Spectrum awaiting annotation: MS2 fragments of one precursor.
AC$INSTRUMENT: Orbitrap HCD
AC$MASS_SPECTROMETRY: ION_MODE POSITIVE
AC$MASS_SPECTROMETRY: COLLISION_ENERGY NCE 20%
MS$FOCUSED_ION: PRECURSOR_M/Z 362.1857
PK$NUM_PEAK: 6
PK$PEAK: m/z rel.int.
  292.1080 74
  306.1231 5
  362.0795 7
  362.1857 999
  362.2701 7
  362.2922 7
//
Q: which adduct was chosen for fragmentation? [M+H]+. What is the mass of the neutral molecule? 361.1790. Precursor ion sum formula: C22H24N3O2+. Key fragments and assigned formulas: 292.1080 C17H14N3O2+. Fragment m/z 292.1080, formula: C17H14N3O2+. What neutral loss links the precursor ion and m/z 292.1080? C5H10. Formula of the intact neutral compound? C22H23N3O2. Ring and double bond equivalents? 13. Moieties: amide; lactam; nitrile; benzene ring. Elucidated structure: CC(C)CCN1C(=O)CCc2cc(NC(=O)c3ccc(C#N)cc3)ccc21.
